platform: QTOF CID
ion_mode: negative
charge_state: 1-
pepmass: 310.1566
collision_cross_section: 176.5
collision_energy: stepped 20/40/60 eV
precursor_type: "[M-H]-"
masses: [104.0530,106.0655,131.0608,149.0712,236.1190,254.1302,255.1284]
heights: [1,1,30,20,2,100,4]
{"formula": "C18H21N3O2", "smiles": "n1ccc(CNC(=O)c2ccccc2N(C)C(=O)CC)c(C)c1", "name": "2-(N-methylpropanamido)-N-[(3-methylpyridin-4-yl)methyl]benzamide"}
